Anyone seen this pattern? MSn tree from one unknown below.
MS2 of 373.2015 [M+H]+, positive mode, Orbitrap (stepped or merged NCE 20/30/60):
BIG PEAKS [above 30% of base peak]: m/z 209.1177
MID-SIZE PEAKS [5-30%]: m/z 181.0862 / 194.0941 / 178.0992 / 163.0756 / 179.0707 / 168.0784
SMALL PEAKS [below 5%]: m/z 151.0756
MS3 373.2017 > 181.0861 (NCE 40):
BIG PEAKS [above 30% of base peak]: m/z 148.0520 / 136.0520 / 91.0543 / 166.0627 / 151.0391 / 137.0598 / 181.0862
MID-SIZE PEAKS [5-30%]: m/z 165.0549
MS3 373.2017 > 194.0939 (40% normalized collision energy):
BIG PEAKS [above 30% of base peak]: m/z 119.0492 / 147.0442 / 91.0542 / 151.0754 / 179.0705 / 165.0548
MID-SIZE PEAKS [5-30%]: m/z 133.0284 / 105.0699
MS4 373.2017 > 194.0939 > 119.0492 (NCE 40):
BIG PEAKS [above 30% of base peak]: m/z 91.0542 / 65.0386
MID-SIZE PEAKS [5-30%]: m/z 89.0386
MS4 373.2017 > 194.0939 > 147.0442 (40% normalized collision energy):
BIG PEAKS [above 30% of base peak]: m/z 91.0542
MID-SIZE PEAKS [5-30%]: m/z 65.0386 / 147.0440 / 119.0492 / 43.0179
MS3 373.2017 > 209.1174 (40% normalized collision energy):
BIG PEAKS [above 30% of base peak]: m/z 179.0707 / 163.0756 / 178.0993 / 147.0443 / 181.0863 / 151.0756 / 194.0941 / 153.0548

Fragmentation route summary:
C22H29O5+ -(C12H16O2)-> C10H13O3+
C22H29O5+ -(C11H15O2)-> C11H14O3+ -(C3H7O2)-> C8H7O+
C22H29O5+ -(C11H15O2)-> C11H14O3+ -(C2H7O)-> C9H7O2+
C22H29O5+ -(C10H12O2)-> C12H17O3+
- Neutral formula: C22H28O5
- Putative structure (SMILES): C=CCc1ccc(OC(C)Cc2cc(OC)c(OC)c(OC)c2)c(OC)c1
